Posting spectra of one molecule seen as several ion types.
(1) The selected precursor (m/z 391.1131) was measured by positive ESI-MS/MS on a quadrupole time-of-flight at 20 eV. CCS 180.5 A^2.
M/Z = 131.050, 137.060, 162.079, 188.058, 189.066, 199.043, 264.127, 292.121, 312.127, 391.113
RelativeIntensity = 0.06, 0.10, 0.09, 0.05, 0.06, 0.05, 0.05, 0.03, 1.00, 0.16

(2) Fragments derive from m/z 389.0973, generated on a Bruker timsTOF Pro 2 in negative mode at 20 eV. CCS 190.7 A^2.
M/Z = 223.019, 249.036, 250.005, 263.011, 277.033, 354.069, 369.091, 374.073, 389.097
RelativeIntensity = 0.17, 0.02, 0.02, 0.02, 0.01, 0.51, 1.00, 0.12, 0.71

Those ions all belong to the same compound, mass 390.1058 from 391.1131 as [M+H]+, 390.1046 from 389.0973 as [M-H]-.
Question: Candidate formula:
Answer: C19H19FN2O4S
Question: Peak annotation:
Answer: from the [M+H]+ precursor, 312.127 C18H17FN2O2+; 189.066 C10H9N2O2+; 188.058 C10H8N2O2+
Question: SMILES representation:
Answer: COc1cc(Cc2noc(C(F)Cc3ccccc3)n2)ccc1S(C)(=O)=O
Question: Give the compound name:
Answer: 5-(1-fluoro-2-phenylethyl)-3-[(4-methanesulfonyl-3-methoxyphenyl)methyl]-1,2,4-oxadiazole
